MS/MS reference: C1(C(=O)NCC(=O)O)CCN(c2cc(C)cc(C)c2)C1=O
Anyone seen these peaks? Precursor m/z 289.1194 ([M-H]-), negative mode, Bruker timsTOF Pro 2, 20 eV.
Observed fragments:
{"mz_values": [74.0250,100.0041,188.1076,245.1297,289.1192],
 "intensity_values": [1.00,0.34,0.03,0.11,0.69],
 "ann": ["C2H4NO2-","C3H2NO3-","C12H14NO-","C14H17N2O2-","C15H17N2O4-"]}
